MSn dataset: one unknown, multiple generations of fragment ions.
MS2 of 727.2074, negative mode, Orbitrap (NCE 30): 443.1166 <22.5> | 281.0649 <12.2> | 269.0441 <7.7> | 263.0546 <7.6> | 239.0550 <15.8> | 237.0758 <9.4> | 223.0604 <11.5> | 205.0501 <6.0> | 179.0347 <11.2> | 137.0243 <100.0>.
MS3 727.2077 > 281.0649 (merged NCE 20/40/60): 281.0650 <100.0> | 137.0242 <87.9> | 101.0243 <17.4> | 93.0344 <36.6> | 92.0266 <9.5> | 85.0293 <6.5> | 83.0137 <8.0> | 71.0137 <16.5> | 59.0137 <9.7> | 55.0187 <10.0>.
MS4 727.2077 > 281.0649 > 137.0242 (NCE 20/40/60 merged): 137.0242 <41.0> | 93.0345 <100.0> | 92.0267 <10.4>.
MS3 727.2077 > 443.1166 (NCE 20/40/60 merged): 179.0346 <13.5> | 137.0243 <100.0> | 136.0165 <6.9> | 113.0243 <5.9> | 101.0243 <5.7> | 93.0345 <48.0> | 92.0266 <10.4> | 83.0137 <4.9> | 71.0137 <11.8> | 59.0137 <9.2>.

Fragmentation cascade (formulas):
C32H39O19- -(C19H26O12)-> C13H13O7- -(C6H8O4)-> C7H5O3-
C32H39O19- -(C13H16O7)-> C19H23O12-
Question: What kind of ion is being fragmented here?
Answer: [M+HCOO]-
Question: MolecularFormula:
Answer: C31H38O17
Question: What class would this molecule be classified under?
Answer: Cinnamic acids and derivatives / Hydroxycinnamic acids and derivatives
Question: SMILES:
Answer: COc1cc(C=CC(=O)OC2C(O)C(CO)OC2(CO)OC2OC(COC(=O)c3ccc(O)cc3)C(O)C(O)C2O)cc(OC)c1OC
Question: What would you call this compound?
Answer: Tenuifoliside A
